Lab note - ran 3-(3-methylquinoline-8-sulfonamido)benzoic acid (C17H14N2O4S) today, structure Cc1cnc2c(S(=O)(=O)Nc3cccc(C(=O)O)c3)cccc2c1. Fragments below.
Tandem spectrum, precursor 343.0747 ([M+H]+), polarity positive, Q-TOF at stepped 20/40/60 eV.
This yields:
Product m/z = 92.050; 115.055; 116.050; 120.045; 137.048; 140.050; 141.057; 142.066; 206.028; 232.100; 233.107; 261.103; 325.065; 343.075
abundance = 8; 59; 5; 21; 18; 4; 4; 80; 39; 2; 3; 4; 11; 100
Collision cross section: 167.9
